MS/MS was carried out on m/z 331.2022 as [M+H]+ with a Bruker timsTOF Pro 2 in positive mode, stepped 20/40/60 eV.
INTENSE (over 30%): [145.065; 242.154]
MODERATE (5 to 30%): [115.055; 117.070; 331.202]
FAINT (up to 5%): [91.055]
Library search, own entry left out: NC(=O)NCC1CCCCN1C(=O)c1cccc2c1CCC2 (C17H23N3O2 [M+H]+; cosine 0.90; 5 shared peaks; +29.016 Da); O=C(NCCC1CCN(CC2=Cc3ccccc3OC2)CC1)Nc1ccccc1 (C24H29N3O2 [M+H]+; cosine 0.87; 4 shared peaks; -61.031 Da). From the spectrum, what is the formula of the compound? C19H26N2O3. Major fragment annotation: 242.154 C16H20NO+, 145.065 C10H9O+, 117.070 C9H9+. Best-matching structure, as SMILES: CN(CC(=O)O)C1CCCN(C(=O)c2ccc3c(c2)CCC3)CC1.
